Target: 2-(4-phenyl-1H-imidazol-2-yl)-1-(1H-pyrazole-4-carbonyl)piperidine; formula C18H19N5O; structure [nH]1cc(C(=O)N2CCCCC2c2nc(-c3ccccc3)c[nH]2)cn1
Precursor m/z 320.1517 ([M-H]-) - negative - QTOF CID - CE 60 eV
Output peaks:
67.0302 138 C3H3N2-
92.0262 21 C4H2N3-
110.0374 28 C4H4N3O-
116.0509 530 C8H6N-
143.0616 817 C9H7N2-
156.0695 441 C10H8N2-
168.0571 230 C10H6N3-
169.0771 369 C11H9N2-
182.0849 999 C12H10N2-
193.0770 66 C13H9N2-
195.0926 41 C13H11N2-
196.0868 56 C12H10N3-
209.1061 77
224.1206 136 C14H14N3-
226.1360 731 C14H16N3-
227.1344 45
Ion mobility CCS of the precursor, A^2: 181.6
